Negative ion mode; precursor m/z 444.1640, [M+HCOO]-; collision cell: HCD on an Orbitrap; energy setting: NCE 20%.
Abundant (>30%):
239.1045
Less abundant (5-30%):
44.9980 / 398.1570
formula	C18H21N7O4
precursor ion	C19H22N7O6-
fragments	398.1570 C18H20N7O4-, 239.1045 C12H11N6-
neutral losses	CH2O2 (formic acid from the adduct) to 398.1570
rdbe	12
class	Nucleosides, nucleotides, and analogues > Purine nucleosides
name	Ab-meca
smiles	CNC(=O)C1OC(n2cnc3c(NCc4ccc(N)cc4)ncnc32)C(O)C1O
